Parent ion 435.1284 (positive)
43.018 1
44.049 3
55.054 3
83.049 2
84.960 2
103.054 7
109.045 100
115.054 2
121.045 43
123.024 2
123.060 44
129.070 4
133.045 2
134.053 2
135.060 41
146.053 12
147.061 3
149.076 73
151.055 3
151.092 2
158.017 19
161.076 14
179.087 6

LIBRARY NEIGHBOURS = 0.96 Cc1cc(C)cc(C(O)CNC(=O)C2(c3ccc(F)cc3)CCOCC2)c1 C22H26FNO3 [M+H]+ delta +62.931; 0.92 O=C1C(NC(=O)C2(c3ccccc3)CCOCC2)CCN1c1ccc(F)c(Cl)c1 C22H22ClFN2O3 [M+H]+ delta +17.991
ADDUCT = [M+H]+
NEUTRAL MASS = 434.1209
FORMULA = C22H21ClF2N2O3
SMILES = O=C1C(NC(=O)C2(c3ccc(F)cc3)CCOCC2)CCN1c1ccc(Cl)c(F)c1
INSTRUMENT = Orbitrap ID-X
COLLISION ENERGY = NCE 60%
